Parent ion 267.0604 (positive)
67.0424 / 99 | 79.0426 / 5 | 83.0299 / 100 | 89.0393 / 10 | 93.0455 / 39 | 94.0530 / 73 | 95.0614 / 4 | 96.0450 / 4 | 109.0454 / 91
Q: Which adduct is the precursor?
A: [M+H]+
Q: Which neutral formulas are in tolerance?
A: C12H11FN2O2S (+2.2 ppm), C10H16FO3PS (-4.0 ppm), C7H12ClFN6S (+5.5 ppm), C12H6N6O2 (-7.9 ppm); 38 CHNOPSFCl formulas within 10 ppm
Q: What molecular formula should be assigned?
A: C12H11FN2O2S
Q: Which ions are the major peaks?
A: 109.0454 C7H6F+, 94.0530 C5H6N2+
Q: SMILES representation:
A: c1cc(F)c(C)cc1S(=O)(=O)Nc1ccncc1
Q: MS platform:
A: Bruker timsTOF Pro 2
Q: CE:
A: 60 eV
Q: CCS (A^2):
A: 162.2
